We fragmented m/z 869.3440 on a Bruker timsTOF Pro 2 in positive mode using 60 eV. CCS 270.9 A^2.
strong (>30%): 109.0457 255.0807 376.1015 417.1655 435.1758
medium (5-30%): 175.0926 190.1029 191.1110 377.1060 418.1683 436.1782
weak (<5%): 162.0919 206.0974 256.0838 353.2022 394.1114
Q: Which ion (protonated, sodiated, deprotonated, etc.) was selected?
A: [2M+H]+
Q: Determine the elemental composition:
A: C22H27FN2O4S
Q: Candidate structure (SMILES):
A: CCN(C)C(=O)c1cccc(S(=O)(=O)N2CCC(CO)(Cc3ccc(F)cc3)C2)c1
Q: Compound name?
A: N-ethyl-3-({3-[(4-fluorophenyl)methyl]-3-(hydroxymethyl)pyrrolidin-1-yl}sulfonyl)-N-methylbenzamide
